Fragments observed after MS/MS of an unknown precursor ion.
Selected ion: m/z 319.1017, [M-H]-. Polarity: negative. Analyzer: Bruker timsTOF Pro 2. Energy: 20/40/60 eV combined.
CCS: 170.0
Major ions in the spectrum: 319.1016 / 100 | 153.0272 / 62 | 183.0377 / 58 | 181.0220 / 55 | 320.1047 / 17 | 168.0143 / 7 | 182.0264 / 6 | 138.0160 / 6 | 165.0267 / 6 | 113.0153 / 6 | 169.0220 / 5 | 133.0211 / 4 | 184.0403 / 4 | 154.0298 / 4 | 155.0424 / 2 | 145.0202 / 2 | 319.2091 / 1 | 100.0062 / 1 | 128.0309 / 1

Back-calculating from [M-H]-, 319.1017 + 1.0073 yields a neutral mass of 320.1090 Da.
formula_candidates=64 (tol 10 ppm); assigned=C15H14F2N4O2; error=+1.5 ppm; rdbe=10
Proposed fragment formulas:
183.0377 C8H5F2N2O-, loss of C7H8N2O
181.0220 C8H3F2N2O-, loss of C7H10N2O
169.0220 C7H3F2N2O-, loss of C8H10N2O
168.0143 C7H2F2N2O-, loss of C8H11N2O
165.0267 C8H3F2N2-, loss of C7H10N2O2
153.0272 C7H3F2N2-, loss of C8H10N2O2
138.0160 C7H2F2N-, loss of C8H11N3O2
Substructure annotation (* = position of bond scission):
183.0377 *N1CC(=O)Nc2cc(F)c(F)cc21
181.0220 *N1CC(=O)Nc2cc(F)c(F)cc21
Formula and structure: C15H14F2N4O2; CCn1ccc(CC(=O)N2CC(=O)Nc3cc(F)c(F)cc32)n1
